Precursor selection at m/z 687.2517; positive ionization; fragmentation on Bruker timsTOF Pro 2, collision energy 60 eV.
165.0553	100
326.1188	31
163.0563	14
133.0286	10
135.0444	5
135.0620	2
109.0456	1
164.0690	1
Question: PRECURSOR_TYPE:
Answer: [2M+H]+
Question: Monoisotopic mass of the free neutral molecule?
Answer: 343.1220
Question: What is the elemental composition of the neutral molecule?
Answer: C19H18FNO4
Question: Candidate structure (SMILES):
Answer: COc1ccc(CNC(=O)C2CC2c2ccc(F)cc2)cc1C(=O)O
